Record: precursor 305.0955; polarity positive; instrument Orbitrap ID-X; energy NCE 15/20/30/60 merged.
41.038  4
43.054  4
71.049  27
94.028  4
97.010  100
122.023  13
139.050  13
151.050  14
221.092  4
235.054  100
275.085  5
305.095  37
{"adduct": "[M+H]+", "formula": "C15H16N2O3S", "fragments": "235.054 C11H11N2O2S+, 151.050 C7H7N2O2+, 122.023 C6H4NO2+, 97.010 C5H5S+, 71.049 C4H7O+", "smiles": "O=C(NCc1cccs1)c1ccnc(OC2CCOC2)c1"}
